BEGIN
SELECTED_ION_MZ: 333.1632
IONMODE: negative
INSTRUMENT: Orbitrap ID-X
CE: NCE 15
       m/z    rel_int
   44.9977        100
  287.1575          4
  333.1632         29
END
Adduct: [M+HCOO]-
Neutral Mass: 288.1649
Formula: C14H22F2N2O2
Smiles: O=C(NC1CCC(F)(F)CC1)NC1CC12CCOCC2
Name: 1-(4,4-difluorocyclohexyl)-3-{6-oxaspiro[2.5]octan-1-yl}urea
